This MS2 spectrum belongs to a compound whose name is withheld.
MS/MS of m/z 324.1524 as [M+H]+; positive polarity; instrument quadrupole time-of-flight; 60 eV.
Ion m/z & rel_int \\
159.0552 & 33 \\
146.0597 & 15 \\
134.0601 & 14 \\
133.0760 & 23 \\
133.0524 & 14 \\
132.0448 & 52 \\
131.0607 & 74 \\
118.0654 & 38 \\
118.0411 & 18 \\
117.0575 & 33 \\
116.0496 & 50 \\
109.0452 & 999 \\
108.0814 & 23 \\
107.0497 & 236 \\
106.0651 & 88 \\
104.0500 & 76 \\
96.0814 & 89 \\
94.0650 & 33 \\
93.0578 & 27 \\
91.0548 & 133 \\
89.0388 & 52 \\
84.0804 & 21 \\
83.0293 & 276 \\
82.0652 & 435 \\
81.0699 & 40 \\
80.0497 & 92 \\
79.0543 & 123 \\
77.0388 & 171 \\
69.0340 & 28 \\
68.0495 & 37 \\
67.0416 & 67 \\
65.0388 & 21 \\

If [M+H]+ is correct, the neutral compound is 324.1524 - 1.0073 = 323.1451 Da.
formula_candidates=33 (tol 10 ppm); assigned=C16H19F2N3O2; error=+1.8 ppm; rdbe=8
Fragment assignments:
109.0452 C7H6F+, loss of C9H14FN3O2
91.0548 C7H7+, loss of C9H13F2N3O2; benzyl/tropylium
82.0652 C5H8N+, loss of C11H12F2N2O2
79.0543 C6H7+, loss of C10H13F2N3O2
77.0388 C6H5+, loss of C10H15F2N3O2; phenyl
Possible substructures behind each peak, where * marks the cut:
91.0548 *Cc1ccccc1*
82.0652 *C1CNCC1C
79.0543 *c1ccccc1*
77.0388 *c1ccccc1*
Note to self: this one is CC1CNCC1Cc1nc(Cc2ccccc2OC(F)F)no1, C16H19F2N3O2.
